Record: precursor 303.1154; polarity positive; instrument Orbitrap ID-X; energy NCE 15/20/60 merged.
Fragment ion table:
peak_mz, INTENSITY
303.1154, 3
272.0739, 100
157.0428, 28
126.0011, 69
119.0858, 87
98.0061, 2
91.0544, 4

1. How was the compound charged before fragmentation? [M+H]+
2. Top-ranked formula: C16H18N2O2S
3. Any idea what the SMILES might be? CNC(=O)c1ccsc1NC(=O)Cc1ccc(C)cc1C
